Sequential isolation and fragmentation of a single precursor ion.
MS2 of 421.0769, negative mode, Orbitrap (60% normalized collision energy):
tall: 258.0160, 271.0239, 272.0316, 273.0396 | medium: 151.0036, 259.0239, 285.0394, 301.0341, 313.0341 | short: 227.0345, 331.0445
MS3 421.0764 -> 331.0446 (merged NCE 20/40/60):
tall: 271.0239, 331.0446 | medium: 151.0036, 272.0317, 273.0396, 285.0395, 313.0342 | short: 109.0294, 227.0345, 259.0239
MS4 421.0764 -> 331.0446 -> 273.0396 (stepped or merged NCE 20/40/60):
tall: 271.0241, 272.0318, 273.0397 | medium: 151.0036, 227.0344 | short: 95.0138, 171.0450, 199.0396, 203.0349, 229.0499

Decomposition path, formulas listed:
C19H17O11- -(C3H6O3)-> C16H11O8- -(C2H2O2)-> C14H9O6-
1. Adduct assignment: [M-H]-
2. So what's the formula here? C19H18O11
3. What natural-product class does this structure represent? Shikimates and Phenylpropanoids > Xanthones
4. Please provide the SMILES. O=c1c2cc(O)c(O)cc2oc2c(C3OC(CO)C(O)C(O)C3O)c(O)cc(O)c12
5. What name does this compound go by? Isomangiferin
